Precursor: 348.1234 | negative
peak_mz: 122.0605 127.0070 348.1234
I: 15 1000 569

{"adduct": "[M-H]-", "candidate_formulas": "C16H20ClN5O2 (+0.4 ppm), C15H20N5O3P (+0.9 ppm), C12H25ClFNO7 (+0.9 ppm), C12H26Cl2FN3O3 (-8.2 ppm); 69 CHNOPSFCl formulas within 10 ppm", "formula": "C16H20ClN5O2", "smiles": "Cn1cc(C2CN(CC(=O)Nc3ccc(Cl)cn3)CC2CO)cn1", "name": "N-(5-chloropyridin-2-yl)-2-[(3S,4R)-3-(hydroxymethyl)-4-(1-methyl-1H-pyrazol-4-yl)pyrrolidin-1-yl]acetamide", "instrument": "Bruker timsTOF Pro 2", "collision_energy": "stepped 20/40/60 eV", "ccs": "180.6"}
